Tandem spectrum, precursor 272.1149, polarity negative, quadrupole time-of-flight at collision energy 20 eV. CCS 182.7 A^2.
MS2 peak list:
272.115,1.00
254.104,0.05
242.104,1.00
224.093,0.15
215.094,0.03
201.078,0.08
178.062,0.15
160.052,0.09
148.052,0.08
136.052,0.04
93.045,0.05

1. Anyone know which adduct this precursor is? [M-H]-
2. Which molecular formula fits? C13H15N5O2
3. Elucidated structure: Cc1nnccc1C(=O)NC1CCOC1c1ccn[nH]1
